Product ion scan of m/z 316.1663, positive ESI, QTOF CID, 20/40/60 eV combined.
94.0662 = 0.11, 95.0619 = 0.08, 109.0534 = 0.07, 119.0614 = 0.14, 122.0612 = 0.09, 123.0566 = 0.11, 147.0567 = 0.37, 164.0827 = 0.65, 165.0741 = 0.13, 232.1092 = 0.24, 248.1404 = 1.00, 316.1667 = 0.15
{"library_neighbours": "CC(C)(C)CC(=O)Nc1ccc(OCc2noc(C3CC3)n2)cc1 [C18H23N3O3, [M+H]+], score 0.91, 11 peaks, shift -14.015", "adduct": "[M+H]+", "candidate_formulas": "C17H21N3O3 (+2.3 ppm), C16H26ClNO3 (-3.5 ppm), C14H25ClF3NO (+4.3 ppm), C17H21F4N (-6.3 ppm); 34 CHNOPSFCl formulas within 10 ppm", "formula": "C17H21N3O3", "fragments": "248.1404 C13H18N3O2+; 232.1092 C12H14N3O2+; 164.0827 C8H10N3O+; 147.0567 C8H7N2O+; 123.0566 C6H7N2O+; 122.0612 C7H8NO+; 95.0619 C5H7N2+; 94.0662 C6H8N+", "groups": "amide; benzene ring", "smiles": "CCCCC(=O)Nc1ccc(OCc2noc(C3CC3)n2)cc1"}
